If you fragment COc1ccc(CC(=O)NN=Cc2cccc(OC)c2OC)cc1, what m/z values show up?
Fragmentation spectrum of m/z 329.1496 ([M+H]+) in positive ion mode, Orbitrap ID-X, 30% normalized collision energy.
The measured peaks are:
Product m/z;RA (%);assignment
109.0646;2;C7H9O+
121.0645;58;C8H9O+
122.0360;4;C7H6O2+
136.0755;6;C8H10NO+
137.0595;20;C8H9O2+
149.0469;13;C8H7NO2+
151.0751;4;C9H11O2+
164.0703;42;C9H10NO2+
166.0862;4;C9H12NO2+
181.0970;100;C9H13N2O2+
191.0813;2;C10H11N2O2+
329.1478;23;C18H21N2O4+
